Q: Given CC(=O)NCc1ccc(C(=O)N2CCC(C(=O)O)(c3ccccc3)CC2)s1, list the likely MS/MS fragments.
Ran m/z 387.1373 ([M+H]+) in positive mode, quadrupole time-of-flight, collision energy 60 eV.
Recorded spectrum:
Mass, relative abundance
78.035, 25
97.011, 66
110.990, 34
112.022, 100
124.023, 4
140.018, 6
158.097, 9
182.028, 17
